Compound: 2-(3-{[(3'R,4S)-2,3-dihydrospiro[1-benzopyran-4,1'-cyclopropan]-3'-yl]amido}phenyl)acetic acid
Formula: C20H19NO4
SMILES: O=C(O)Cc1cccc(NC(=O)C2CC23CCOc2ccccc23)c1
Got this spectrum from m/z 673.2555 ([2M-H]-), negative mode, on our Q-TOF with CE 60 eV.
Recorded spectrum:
S [>30%]: 292.134 [C19H18NO2-] / 264.103 [C17H14NO2-] / 159.082 [C11H11O-]. M [5-30%]: 106.067 [C7H8N-] / 185.061 [C12H9O2-] / 146.061 [C9H8NO-] / 145.054 [C9H7NO-] / 159.069 [C10H9NO-]. W [<5%]: 133.065 [C9H9O-] / 221.098 / 246.093 [C17H12NO-].
CCS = 249.6
